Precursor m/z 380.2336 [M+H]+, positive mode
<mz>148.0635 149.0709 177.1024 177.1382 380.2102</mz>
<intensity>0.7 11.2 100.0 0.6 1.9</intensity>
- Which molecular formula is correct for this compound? C23H29N3O2
- Which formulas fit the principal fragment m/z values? 177.1024 C10H13N2O+, 149.0709 C8H9N2O+
- Proposed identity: N-{2-[ethyl(methyl)amino]phenyl}-1-phenyl-7-oxa-2-azaspiro[3.5]nonane-2-carboxamide
- Structure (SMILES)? CCN(C)c1ccccc1NC(=O)N1CC2(CCOCC2)C1c1ccccc1
- Instrument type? Orbitrap ID-X
- Energy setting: 30% (normalized)
